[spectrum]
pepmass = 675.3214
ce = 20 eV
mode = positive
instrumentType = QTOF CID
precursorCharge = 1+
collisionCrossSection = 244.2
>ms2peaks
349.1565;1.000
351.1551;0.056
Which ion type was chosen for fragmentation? [2M+Na]+. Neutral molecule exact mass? 326.1664. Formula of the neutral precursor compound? C16H26N2O3S.
